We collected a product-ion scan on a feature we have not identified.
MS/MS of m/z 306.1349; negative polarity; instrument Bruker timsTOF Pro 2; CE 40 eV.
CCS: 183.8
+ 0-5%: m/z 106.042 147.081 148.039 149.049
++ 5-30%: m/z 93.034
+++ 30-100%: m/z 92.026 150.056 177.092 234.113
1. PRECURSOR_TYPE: [M-H]-
2. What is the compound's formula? C16H21NO5
3. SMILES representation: CN(CCC(=O)O)C(=O)c1cccc(OCC2CCCO2)c1
